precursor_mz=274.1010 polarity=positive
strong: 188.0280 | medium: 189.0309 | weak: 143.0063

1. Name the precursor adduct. [M+H]+
2. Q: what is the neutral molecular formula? C13H17ClFNO2
3. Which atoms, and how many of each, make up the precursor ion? C13H18ClFNO2+
4. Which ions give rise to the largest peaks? 188.0280 C8H8ClFNO+
5. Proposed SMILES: CC(C)(CCO)NC(=O)Cc1c(F)cccc1Cl
6. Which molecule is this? 2-(2-chloro-6-fluorophenyl)-N-(4-hydroxy-2-methylbutan-2-yl)acetamide
7. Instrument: Bruker timsTOF Pro 2
8. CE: 20 eV
9. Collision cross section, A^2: 156.4
